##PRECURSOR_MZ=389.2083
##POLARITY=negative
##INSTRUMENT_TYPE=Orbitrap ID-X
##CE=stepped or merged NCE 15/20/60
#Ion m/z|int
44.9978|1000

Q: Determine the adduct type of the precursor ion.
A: [M+HCOO]-
Q: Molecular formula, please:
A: C20H28N2O3
Q: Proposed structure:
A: C1(CC(C)O)CCCN1C(=O)C1CCC(=O)N1Cc1ccc(C)cc1
